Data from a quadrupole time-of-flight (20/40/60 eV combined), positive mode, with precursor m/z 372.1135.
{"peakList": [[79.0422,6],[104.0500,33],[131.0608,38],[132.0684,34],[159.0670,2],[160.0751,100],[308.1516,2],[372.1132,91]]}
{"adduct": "[M+H]+", "formula": "C17H17N5O3S", "name": "N-(4-{[3-(pyridin-4-yl)-1H-pyrazol-5-yl]sulfamoyl}phenyl)propanamide", "smiles": "CCC(=O)Nc1ccc(S(=O)(=O)Nc2cc(-c3ccncc3)n[nH]2)cc1"}
